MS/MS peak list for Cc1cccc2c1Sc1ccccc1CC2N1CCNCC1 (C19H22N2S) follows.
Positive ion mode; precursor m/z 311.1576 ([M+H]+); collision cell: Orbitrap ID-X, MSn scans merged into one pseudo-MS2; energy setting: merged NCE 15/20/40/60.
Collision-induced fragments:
225.0734 999 C15H13S+
210.0498 421 C14H10S+
192.0934 145 C15H12+
165.0699 131
311.1580 98 C19H23N2S+
191.0855 90 C15H11+
209.0420 89 C14H9S+
178.0778 82
208.0342 71 C14H8S+
189.0698 39 C15H9+
190.0777 32 C15H10+
91.0542 31 C7H7+
87.0917 21 C4H11N2+
